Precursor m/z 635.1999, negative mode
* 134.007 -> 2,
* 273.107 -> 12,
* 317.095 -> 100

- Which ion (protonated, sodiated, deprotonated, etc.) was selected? [2M-H]-
- Neutral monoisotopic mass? 318.1038
- What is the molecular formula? C16H18N2O3S
- Please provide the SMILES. C(CC1CCCCN1C(=O)c1cnc2ccsc2c1)C(=O)O
- Instrument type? Bruker timsTOF Pro 2
- Collision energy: 40 eV
- Collision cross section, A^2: 237.3
